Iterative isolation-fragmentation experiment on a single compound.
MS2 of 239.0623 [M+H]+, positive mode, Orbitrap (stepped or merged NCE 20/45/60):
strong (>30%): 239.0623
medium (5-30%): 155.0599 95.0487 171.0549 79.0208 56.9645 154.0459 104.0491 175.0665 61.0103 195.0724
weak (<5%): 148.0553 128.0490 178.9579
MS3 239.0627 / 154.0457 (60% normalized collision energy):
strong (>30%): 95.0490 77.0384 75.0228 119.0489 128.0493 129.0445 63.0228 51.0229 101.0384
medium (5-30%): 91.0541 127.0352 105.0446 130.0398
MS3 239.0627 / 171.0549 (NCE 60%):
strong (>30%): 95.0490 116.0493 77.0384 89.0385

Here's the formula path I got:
C11H9F2N2O2+, minus CH2F2O gives C10H7N2O+
Formula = C11H8F2N2O2
Smiles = O=C(O)c1cnn(-c2ccccc2)c1C(F)F
